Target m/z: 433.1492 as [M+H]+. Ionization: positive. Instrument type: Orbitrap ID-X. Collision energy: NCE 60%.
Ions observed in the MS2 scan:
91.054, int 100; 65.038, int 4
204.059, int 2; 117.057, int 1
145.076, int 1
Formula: C24H21FN4OS
Smiles: c1cccc(Cn2c(Cc3ccccc3)nnc2SCC(=O)Nc2ccc(F)cc2)c1
